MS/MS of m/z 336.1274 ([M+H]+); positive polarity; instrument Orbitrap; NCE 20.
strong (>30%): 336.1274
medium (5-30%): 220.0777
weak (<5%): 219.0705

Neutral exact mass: 335.1205
Possible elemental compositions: C18H17N5S (-1.0 ppm), C7H17ClF3N9O (+1.4 ppm), C9H17F4N5O4 (-4.6 ppm); 27 CHNOPSFCl formulas within 5 ppm
What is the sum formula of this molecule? C18H17N5S
Assign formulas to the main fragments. 220.0777 C10H12N4S+
Give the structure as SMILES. c1ccc(C#N)c(CSc2nnc(-c3ccc(N)cc3)n2CC)c1
